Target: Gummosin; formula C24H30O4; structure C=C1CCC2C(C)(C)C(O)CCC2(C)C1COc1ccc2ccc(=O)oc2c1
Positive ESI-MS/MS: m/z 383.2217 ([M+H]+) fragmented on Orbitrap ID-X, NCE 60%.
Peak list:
(55.0541 14)[C4H7+]  (67.0540 22)[C5H7+]
(79.0540 17)[C6H7+]  (81.0697 23)[C6H9+]
(91.0541 37)[C7H7+]  (93.0698 21)[C7H9+]
(95.0854 33)[C7H11+]  (105.0698 38)[C8H9+]
(107.0491 22)  (107.0854 31)[C8H11+]
(109.1011 21)[C8H13+]  (119.0491 22)[C8H7O+]
(119.0855 38)[C9H11+]  (133.1013 24)[C10H13+]
(147.1171 13)[C11H15+]  (163.0392 100)[C9H7O3+]
